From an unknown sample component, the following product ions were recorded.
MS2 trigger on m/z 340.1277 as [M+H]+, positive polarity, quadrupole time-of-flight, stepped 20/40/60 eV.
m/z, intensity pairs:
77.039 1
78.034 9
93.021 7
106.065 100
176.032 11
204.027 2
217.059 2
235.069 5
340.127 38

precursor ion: C16H17F3N3O2+
fragments: 176.032 C7H5F3NO+; 106.065 C7H8N+; 78.034 C5H4N+
formula: C16H16F3N3O2
groups: amide, pyridine, trifluoromethyl
smiles: CN(CCc1ccccn1)C(=O)c1cccc(OCC(F)(F)F)n1
